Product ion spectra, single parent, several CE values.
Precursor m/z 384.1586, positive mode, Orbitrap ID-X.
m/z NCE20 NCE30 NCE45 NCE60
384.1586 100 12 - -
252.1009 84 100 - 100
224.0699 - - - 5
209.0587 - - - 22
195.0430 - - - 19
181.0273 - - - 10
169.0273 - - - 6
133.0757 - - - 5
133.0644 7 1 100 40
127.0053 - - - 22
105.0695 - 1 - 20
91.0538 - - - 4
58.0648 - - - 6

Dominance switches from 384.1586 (C20H23ClN5O+) to 252.1009 (C11H15ClN5+) across the collision energy range.
Question: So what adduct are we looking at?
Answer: [M+H]+
Question: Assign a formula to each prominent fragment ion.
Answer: 252.1009 C11H15ClN5+, 209.0587 C9H10ClN4+, 195.0430 C8H8ClN4+, 181.0273 C7H6ClN4+, 133.0644 C9H9O+, 105.0695 C8H9+
Question: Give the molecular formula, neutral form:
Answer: C20H22ClN5O
Question: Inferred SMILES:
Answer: N1(C(=O)CCc2ccccc2)CCCN(c2nnc3ccc(Cl)cn23)CC1
Question: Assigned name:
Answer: 1-(4-{6-CHLORO-[1,2,4]TRIAZOLO[4,3-A]PYRIDIN-3-YL}-1,4-DIAZEPAN-1-YL)-3-PHENYLPROPAN-1-ONE
